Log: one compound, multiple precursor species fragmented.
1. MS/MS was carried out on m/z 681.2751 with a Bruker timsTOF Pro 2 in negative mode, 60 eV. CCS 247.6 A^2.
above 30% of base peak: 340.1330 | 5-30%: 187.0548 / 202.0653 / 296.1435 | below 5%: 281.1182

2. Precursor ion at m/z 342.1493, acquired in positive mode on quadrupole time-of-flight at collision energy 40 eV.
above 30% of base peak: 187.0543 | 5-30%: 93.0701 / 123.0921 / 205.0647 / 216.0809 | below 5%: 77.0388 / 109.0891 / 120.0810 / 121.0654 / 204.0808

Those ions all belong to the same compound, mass 341.1412 from 681.2751 as [2M-H]-, 341.1420 from 342.1493 as [M+H]+.
Q: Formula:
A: C15H23N3O4S
Q: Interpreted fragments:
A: from the [M+H]+ precursor, 216.0809 C8H14N3O2S+; 123.0921 C7H11N2+; 120.0810 C8H10N+; 109.0891 C7H11N+; 93.0701 C7H9+
Q: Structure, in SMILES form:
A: CC(C)c1nc(S(=O)(=O)N2CCC3(CC2)CC3C(=O)O)cn1C
